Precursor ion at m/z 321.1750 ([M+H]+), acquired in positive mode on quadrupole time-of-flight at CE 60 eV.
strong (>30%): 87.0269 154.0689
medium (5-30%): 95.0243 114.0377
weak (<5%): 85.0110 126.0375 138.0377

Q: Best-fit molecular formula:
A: C16H24N4OS
Q: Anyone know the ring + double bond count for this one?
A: 7
Q: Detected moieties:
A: amide; pyrazole; thiazole
Q: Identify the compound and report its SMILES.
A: Cc1nc(C(C)(C)NC(=O)c2cnn(C(C)(C)C)c2)sc1C
